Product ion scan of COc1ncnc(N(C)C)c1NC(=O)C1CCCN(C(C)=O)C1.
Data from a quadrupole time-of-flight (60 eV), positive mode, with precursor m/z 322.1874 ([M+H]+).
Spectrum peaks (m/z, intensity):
masses <- c(82.066, 84.082, 94.066, 96.082, 97.064, 112.077, 125.060, 126.092, 139.063, 151.062, 153.078, 154.086, 164.070, 165.078, 169.110)
heights <- c(22, 1000, 44, 32, 32, 941, 163, 38, 111, 44, 29, 216, 30, 51, 37)
ann <- c("C5H8N+", "C5H10N+", "C6H8N+", "C6H10N+", "C6H9O+", "C6H10NO+", "C7H9O2+", "C7H12NO+", NA, "C6H7N4O+", "C6H9N4O+", "C8H12NO2+", NA, "C7H9N4O+", "C7H13N4O+")
Collision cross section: 169.2
